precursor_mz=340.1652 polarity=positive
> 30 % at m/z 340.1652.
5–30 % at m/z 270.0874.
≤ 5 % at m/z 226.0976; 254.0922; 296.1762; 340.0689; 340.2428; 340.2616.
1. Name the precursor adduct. [M+H]+
2. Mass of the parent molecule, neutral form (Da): 339.1583
3. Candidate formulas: C11H22F5N3O3 (-0.6 ppm), C19H21N3O3 (-1.1 ppm), C14H22ClN7O (+1.4 ppm); 22 CHNOPSFCl formulas within 5 ppm
4. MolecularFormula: C19H21N3O3
5. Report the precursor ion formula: C19H22N3O3+
6. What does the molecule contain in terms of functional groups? carboxylic acid, benzene ring, pyrazole, pyrimidine
7. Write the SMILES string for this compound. Cc1cc(-c2ccc(OCCC(C)C)cc2)nc2cc(C(=O)O)nn12
8. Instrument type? Orbitrap ID-X
9. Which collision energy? NCE 20
